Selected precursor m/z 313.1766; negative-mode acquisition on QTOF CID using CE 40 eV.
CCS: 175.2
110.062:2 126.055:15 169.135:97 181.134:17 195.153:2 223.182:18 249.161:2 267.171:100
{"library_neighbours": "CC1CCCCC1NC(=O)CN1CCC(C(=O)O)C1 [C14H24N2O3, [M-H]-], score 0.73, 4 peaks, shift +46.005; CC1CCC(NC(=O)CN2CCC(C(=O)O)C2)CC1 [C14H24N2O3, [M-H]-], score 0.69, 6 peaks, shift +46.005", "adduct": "[M+HCOO]-", "formula": "C14H24N2O3", "smiles": "O=C(CN1CCC(C(=O)O)C1)NC1CCCCCC1", "name": "1-[(cycloheptylcarbamoyl)methyl]pyrrolidine-3-carboxylic acid"}
